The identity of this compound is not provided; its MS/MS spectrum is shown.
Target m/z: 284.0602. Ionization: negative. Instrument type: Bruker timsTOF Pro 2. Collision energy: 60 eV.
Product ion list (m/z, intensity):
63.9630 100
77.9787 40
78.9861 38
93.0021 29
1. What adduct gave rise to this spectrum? [M-H]-
2. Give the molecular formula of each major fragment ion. 78.9861 CH3O2S-, 77.9787 CH2O2S-, 63.9630 O2S-
3. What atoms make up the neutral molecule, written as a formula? C12H15NO5S
4. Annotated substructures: ester, amide, sulfone, methoxy, benzene ring
5. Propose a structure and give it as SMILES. C(CS(C)(=O)=O)NC(=O)c1ccc(C(=O)OC)cc1
